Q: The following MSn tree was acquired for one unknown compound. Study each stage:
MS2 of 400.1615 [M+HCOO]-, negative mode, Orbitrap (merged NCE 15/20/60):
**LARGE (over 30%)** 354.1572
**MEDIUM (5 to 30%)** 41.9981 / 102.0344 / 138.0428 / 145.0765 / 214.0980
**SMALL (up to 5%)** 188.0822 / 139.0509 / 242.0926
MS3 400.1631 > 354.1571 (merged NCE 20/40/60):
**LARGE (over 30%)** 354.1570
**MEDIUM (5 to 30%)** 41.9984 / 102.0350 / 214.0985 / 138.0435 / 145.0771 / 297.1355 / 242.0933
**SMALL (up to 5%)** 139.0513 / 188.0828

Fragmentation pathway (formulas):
C19H22N5O5- -(CH2O2)-> C18H20N5O3-
FORMULA	C18H21N5O3
SMILES	CN1C(=O)NC2(CCN(C(=O)c3cc(C#N)cc(N(C)C)c3)CC2)C1=O
